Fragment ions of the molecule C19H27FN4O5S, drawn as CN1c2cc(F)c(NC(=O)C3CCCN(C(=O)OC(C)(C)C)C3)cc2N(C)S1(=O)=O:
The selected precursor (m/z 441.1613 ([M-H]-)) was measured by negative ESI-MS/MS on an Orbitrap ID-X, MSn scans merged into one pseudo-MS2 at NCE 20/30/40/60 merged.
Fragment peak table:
abundant (> 30 %)	41.9983 [CNO-]	255.1250 [C14H15N4O-]	257.1407 [C14H17N4O-]	277.1469 [C14H18FN4O-]	281.1041	283.1193 [C15H15N4O2-]	377.1984 [C19H26FN4O3-]
less abundant (5–30 %)	57.0342 [C3H5O-]	73.0656 [C4H9O-]	161.0594	162.0672	166.0784 [C8H9FN3-]	228.1138 [C13H14N3O-]	241.1092	267.0884	355.1773 [C19H23N4O3-]	357.1920 [C19H25N4O3-]
low abundance (≤ 5 %)	164.0826	212.0826 [C12H10N3O-]	299.1144 [C15H15N4O3-]
